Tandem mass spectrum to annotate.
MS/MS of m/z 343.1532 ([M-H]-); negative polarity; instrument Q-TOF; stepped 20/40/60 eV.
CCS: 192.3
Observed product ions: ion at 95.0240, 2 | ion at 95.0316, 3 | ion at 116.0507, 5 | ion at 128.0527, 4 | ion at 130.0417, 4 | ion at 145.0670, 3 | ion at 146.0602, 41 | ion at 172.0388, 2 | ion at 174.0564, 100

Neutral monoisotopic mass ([M-H]-): 343.1532 + 1.0073 = 344.1605 Da
57 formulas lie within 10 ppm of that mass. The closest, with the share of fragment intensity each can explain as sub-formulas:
C13H21FN6O4 -1.0 ppm, 99%
C16H20N6O3 +2.3 ppm, 96%
C14H25N4O4P -2.5 ppm, 97%
C10H21N10O2P +5.3 ppm, 98%
Result: C16H20N6O3 (+2.3 ppm, RDBE 10). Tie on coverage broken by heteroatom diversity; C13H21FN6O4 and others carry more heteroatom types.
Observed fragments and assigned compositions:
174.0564 C10H8NO2-, loss of C6H11N5O
146.0602 C9H8NO-, loss of C7H11N5O2
145.0670 C10H9O-, loss of C6H10N6O2
116.0507 C8H6N-, loss of C8H13N5O3
Substructure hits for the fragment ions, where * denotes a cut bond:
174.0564 *C(=O)NC1c2ccccc2CC1O
146.0602 *NC1c2ccccc2CC1O
These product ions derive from CN(C)C(=O)Cn1cnc(NC(=O)NC2c3ccccc3CC2O)n1, molecular formula C16H20N6O3.
